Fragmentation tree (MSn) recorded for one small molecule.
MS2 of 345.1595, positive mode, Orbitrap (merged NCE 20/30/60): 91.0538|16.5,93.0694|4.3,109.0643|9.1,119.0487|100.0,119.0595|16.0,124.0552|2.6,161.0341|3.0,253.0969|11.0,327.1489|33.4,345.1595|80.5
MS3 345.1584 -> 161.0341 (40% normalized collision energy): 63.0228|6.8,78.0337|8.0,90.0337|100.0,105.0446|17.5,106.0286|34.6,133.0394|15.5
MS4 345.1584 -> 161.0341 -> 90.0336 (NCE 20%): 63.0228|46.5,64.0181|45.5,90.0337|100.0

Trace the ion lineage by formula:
C22H21N2O2+ -(C14H16)-> C8H5N2O2+ -(C2HNO2)-> C6H4N+
ADDUCT	[M+H]+
FORMULA	C22H20N2O2
SMILES	Cc1ccc(C(=O)Nc2cccc(NC(=O)c3ccc(C)cc3)c2)cc1
